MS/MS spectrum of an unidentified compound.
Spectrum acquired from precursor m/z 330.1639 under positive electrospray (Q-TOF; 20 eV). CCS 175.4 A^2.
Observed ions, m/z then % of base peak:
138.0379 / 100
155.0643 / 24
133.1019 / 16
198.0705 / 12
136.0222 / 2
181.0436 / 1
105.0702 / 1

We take [M+H]+, so the intact neutral weighs 330.1639 - 1.0073 = 329.1566 Da.
Considering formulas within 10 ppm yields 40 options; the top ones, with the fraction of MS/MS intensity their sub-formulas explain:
C18H23N3OS +1.3 ppm, 100%
C15H24FN3O2S -2.1 ppm, 100%
C11H20FN9S +6.0 ppm, 92%
C15H27N3OS2 -8.9 ppm, 100%
Coverage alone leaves C18H23N3OS and C15H27N3OS2 tied. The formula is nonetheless C18H23N3OS (+1.3 ppm, RDBE 9).
Interpretation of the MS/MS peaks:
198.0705 C8H12N3OS+, loss of C10H12
155.0643 C7H11N2S+, loss of C11H13NO
138.0379 C7H8NS+, loss of C11H16N2O
133.1019 C10H13+, loss of C8H11N3OS
Explained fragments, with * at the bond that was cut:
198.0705 *NC(=O)NC(c1nccs1)C1CC1
155.0643 *NC(c1nccs1)C1CC1
138.0379 *C(c1nccs1)C1CC1
133.1019 *C(C)(C)c1cccc(C)c1
Verdict: Cc1cccc(C(C)(C)NC(=O)NC(c2nccs2)C2CC2)c1 (formula C18H23N3OS).
